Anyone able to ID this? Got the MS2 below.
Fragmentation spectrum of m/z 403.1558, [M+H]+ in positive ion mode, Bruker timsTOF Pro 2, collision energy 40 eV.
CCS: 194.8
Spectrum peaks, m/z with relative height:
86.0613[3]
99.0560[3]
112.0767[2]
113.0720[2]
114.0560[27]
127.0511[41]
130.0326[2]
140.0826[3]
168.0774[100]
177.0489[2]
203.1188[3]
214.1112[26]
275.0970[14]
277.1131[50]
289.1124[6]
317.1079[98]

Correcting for [M+H]+, the parent compound comes out at 403.1558 - 1.0073 = 402.1485 Da.
Only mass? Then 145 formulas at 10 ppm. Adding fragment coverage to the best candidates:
C13H17F3N10O2 -0.7 ppm, 100%
C15H20F6N4O2 -1.3 ppm, 100%
C12H21F3N6O6 +2.6 ppm, 100%
C18H22N6O3S +2.8 ppm, 100%
Both C18H22N6O3S and C13H17F3N10O2 annotate the same product ions, yet the formula is C18H22N6O3S (+2.8 ppm, RDBE 11).
Reading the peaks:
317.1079 C15H17N4O2S+, loss of C3H6N2O
277.1131 C13H17N4OS+, loss of C5H6N2O2
275.0970 C13H15N4OS+, loss of C5H8N2O2
127.0511 C5H7N2O2+, loss of C13H16N4OS
114.0560 C5H8NO2+, loss of C13H15N5OS
Which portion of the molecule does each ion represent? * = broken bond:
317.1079 *C(=O)CSc1nnc(N2CCOCC2)n1-c1ccccc1C
277.1131 *Sc1nnc(N2CCOCC2)n1-c1ccccc1C
275.0970 *Sc1nnc(N2CCOCC2)n1-c1ccccc1C
127.0511 *CC(=O)N1CCNC1=O
So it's Cc1ccccc1-n1c(SCC(=O)N2CCNC2=O)nnc1N1CCOCC1, which fits C18H22N6O3S.
